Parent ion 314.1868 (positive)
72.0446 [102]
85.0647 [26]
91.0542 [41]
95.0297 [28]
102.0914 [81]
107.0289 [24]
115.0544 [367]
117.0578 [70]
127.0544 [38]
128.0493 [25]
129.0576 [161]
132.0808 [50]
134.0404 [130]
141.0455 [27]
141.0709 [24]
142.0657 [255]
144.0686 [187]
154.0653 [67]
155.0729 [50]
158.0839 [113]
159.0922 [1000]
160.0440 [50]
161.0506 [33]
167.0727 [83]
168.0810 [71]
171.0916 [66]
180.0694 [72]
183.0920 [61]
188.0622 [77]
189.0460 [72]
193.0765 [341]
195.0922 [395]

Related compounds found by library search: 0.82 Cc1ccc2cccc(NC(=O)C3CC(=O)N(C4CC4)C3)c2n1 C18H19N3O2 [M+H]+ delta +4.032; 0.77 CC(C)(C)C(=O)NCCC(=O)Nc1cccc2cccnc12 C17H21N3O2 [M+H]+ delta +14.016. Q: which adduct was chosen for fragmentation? [M+H]+. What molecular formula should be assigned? C18H23N3O2. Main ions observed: 195.0922 C13H11N2+; 193.0765 C13H9N2+; 159.0922 C10H11N2+; 158.0839 C10H10N2+; 144.0686 C9H8N2+; 142.0657 C10H8N+; 129.0576 C9H7N+; 72.0446 C3H6NO+. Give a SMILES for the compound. Cc1ccc2cccc(NC(=O)CCNC(=O)C(C)(C)C)c2n1. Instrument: Bruker timsTOF Pro 2. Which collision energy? 60 eV. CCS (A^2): 176.4.
